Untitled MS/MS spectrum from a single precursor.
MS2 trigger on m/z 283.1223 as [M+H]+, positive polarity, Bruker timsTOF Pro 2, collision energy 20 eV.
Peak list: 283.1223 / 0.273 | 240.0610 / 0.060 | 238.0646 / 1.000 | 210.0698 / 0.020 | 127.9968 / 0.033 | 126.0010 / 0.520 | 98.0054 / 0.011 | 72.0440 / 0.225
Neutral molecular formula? C12H18N4O2S. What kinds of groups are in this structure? amide; urea; piperazine. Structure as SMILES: Cc1cc(C(=O)N2CCN(C(=O)N(C)C)CC2)ns1.
